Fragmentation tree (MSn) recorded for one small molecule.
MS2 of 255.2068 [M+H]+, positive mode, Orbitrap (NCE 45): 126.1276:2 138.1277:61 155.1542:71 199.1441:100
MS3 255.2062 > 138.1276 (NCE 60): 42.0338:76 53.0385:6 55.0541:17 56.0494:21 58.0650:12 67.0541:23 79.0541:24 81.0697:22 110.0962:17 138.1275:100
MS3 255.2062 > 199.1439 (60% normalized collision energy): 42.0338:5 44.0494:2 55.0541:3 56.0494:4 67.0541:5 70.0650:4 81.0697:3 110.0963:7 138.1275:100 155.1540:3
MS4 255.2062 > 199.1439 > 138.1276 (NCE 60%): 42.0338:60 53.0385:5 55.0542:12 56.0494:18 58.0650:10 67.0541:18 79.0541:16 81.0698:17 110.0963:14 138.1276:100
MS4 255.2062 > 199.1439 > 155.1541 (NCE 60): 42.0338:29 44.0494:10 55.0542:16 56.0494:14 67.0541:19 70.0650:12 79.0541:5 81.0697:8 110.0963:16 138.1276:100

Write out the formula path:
C14H27N2O2+ -(C5H11NO2)-> C9H16N+
C14H27N2O2+ -(C4H8)-> C10H19N2O2+ -(CH3NO2)-> C9H16N+
C14H27N2O2+ -(C4H8)-> C10H19N2O2+ -(CO2)-> C9H19N2+
formula: C14H26N2O2
smiles: CC(C)(C)OC(=O)N1CCC2(CCNCC2)CC1
